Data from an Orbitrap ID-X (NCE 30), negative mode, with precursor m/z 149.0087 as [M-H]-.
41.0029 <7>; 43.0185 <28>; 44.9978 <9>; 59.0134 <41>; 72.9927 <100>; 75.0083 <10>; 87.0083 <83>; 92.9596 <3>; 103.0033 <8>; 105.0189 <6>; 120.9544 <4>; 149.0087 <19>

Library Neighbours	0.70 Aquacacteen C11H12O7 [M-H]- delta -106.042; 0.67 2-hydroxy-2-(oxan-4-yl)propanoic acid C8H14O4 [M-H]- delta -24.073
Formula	C4H6O6
Diagnostic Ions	59.0134 = acetate or sugar cross-ring ion
Np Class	Fatty acids; Fatty Acids and Conjugates
Smiles	O=C(O)C(O)C(O)C(=O)O
Name	Tartaric acid
